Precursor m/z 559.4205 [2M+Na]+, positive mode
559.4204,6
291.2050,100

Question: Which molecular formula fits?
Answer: C15H28N2O2
Question: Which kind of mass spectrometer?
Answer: Bruker timsTOF Pro 2
Question: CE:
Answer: 20 eV
Question: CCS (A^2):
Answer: 236.2
